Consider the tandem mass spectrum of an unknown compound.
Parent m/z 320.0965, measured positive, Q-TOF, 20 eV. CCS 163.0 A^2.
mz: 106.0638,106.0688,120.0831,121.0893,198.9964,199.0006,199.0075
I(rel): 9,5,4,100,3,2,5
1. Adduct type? [M+H]+
2. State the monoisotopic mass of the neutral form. 319.0878
3. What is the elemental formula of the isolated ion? C16H18NO4S+
4. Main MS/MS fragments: 199.0075 C8H7O4S+, 121.0893 C8H11N+, 106.0638 C7H8N+
5. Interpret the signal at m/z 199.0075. C8H7O4S+
6. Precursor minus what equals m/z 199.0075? C8H11N
7. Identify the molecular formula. C16H17NO4S
8. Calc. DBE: 9
9. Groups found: aniline nitrogen; sulfonamide; benzene ring
10. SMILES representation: CCN(c1ccccc1)S(=O)(=O)c1ccc2c(c1)OCCO2
